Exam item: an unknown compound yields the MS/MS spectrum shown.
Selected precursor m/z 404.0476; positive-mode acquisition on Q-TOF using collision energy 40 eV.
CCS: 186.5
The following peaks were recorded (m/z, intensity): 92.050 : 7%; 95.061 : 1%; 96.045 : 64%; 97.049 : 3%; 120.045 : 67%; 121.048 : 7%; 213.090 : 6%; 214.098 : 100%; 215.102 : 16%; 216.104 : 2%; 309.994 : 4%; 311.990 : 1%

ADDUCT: [M+H]+
FORMULA: C18H14ClN3O4S
SMILES: O=C(Nc1ccncc1)c1cccc(NS(=O)(=O)c2cccc(Cl)c2O)c1
